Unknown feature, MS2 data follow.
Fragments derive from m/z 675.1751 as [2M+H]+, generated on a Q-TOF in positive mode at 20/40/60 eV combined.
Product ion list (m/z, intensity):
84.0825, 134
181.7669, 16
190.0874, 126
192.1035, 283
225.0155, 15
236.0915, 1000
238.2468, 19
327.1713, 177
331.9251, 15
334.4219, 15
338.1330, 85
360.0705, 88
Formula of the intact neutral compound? C15H16ClN3O4. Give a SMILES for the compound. C1CCC(C(=O)O)N(C(=O)c2ccc(Cn3cc(Cl)cn3)o2)C1. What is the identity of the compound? 1-{5-[(4-chloro-1H-pyrazol-1-yl)methyl]furan-2-carbonyl}piperidine-2-carboxylic acid.
